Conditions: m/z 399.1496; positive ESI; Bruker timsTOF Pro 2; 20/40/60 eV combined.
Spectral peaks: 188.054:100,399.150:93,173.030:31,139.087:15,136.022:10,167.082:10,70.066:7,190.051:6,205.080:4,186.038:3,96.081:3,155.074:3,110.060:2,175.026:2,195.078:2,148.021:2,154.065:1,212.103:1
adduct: [M+H]+
formula: C20H22N4O3S
smiles: O=C1NC2(CCCC2)C(=O)N1CC(=O)N1CCCC1c1nc2ccccc2s1
